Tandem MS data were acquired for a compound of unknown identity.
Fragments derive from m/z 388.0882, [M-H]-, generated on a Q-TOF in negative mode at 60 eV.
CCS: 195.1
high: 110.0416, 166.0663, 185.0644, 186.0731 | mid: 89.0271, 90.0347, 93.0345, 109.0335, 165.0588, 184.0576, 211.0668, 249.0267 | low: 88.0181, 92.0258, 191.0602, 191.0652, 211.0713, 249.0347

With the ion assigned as [M-H]-, the free molecule has mass 388.0882 + 1.0073 = 389.0955.
150 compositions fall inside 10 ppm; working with C17H16FN5O3S (-0.8 ppm; RDBE 12).
Main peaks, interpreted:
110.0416 C6H5FN-, loss of C11H10N4O3S
90.0347 C6H4N-, loss of C11H11FN4O3S
Structural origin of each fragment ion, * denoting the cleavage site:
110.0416 *Nc1ccccc1F
90.0347 *Nc1ccccc1*
It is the C17H16FN5O3S compound drawn as Cn1ncnc1CNC(=O)c1ccc(S(=O)(=O)Nc2ccccc2F)cc1.
